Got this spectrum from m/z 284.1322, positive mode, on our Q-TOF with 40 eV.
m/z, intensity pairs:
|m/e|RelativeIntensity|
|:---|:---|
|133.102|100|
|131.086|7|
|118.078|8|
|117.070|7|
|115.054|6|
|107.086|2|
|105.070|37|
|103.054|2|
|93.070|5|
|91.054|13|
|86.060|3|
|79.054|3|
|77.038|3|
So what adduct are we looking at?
[M+H]+
What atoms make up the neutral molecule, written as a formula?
C14H21NO3S
Assigned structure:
Cc1cc(S(=O)(=O)N2CCOCC2)c(C)c(C)c1C
